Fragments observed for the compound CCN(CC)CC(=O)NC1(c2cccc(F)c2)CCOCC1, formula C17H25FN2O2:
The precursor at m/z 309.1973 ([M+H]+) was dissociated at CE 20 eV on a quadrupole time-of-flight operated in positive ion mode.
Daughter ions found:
309.198 (81, C17H26FN2O2+), 179.087 (30, C11H12FO+), 165.103 (2), 161.077 (8, C11H10F+), 149.077 (5, C10H10F+), 135.061 (5, C9H8F+), 131.119 (100, C6H15N2O+), 131.050 (10, C9H7O+), 109.045 (3, C7H6F+), 86.096 (60, C5H12N+)
Ion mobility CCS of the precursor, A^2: 175.0
